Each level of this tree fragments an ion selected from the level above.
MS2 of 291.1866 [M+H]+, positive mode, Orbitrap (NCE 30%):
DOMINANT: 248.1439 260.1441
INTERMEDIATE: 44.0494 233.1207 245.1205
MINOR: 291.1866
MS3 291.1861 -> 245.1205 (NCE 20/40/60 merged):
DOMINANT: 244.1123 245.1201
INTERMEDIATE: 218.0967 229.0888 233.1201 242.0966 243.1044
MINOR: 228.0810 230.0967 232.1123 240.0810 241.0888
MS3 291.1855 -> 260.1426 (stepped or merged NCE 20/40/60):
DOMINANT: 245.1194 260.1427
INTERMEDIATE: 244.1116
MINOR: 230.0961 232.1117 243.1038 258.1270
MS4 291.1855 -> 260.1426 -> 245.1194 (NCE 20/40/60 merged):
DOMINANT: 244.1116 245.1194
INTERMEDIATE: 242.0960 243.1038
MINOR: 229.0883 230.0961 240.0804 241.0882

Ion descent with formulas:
C20H23N2+ -(C2H8N)-> C18H15N+
C20H23N2+ -(CH5N)-> C19H18N+ -(CH3)-> C18H15N+
Based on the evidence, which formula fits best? C20H22N2
Q: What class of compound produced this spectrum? Benzocycloheptapyridines
Best-matching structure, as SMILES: CN1CCC(=C2c3ccccc3CCc3cccnc32)CC1
Assigned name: Azatadine
